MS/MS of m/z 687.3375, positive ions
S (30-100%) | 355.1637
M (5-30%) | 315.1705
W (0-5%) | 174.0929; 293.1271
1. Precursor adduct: [2M+Na]+
2. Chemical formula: C18H24N2O4
3. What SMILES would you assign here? CNC(=O)C1(COC)CCCN1C(=O)c1ccc2c(c1)CC(C)O2
4. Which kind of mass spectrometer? Bruker timsTOF Pro 2
5. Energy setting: 60 eV
6. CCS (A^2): 263.3
